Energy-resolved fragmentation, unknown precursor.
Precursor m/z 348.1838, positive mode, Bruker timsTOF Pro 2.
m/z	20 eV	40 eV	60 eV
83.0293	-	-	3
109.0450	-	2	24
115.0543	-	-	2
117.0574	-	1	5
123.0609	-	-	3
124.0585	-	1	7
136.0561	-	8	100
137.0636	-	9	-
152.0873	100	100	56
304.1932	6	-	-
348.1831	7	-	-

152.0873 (C9H11FN+) rules the low-energy spectrum, and 136.0561 (C8H7FN+) rules the high-energy one.
Adduct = [M+H]+
Fragments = 152.0873 C9H11FN+, 136.0561 C8H7FN+, 109.0450 C7H6F+
Formula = C17H22FN5O2
Smiles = CN(C)c1ccc(F)cc1CN1CCCC(n2cc(C(=O)O)nn2)C1
Name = 1-(1-{[2-(dimethylamino)-5-fluorophenyl]methyl}piperidin-3-yl)-1H-1,2,3-triazole-4-carboxylic acid
